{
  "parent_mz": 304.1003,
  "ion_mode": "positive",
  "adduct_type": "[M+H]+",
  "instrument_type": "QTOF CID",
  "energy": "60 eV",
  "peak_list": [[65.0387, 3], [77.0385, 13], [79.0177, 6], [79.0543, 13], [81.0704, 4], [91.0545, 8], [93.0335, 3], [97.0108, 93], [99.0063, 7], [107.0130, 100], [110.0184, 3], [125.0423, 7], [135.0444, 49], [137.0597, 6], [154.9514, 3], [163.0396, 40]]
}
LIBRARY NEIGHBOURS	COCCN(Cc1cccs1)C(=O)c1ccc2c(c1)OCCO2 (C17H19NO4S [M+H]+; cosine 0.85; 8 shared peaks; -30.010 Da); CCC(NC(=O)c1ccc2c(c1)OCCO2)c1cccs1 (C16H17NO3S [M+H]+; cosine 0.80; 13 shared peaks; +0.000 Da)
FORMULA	C16H17NO3S
FRAGMENTS	163.0396 C9H7O3+, 135.0444 C8H7O2+, 107.0130 C6H3O2+, 97.0108 C5H5S+, 77.0385 C6H5+
GROUPS	amide; benzene ring; thiophene
SMILES	CC(Cc1ccsc1)NC(=O)c1ccc2c(c1)OCCO2
NAME	N-[1-(thiophen-3-yl)propan-2-yl]-2,3-dihydro-1,4-benzodioxine-6-carboxamide
